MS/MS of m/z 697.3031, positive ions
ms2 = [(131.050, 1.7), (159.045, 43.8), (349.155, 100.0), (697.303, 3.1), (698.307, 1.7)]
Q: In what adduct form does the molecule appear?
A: [2M+H]+
Q: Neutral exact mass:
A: 348.1474
Q: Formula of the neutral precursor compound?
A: C21H20N2O3
Q: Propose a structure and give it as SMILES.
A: C#CCOc1ccc(C(=O)N2CC3CC(C2)c2cccc(=O)n2C3)cc1
Q: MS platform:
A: Bruker timsTOF Pro 2
Q: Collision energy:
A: stepped 20/40/60 eV
Q: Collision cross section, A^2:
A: 253.8
